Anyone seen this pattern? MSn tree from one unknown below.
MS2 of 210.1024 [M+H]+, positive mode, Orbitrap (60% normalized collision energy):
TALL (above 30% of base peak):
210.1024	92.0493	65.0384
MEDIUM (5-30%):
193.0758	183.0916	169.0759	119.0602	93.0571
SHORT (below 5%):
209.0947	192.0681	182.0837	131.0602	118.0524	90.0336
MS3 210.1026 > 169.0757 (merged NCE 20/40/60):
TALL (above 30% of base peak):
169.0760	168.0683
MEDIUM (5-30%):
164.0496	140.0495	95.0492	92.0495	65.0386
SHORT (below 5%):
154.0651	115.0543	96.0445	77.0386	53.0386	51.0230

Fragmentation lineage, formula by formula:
C13H12N3+ -(C2H3N)-> C11H9N2+
1. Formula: C13H11N3
2. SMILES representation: c1(N)ccccc1-c1nc2ccccc2[nH]1
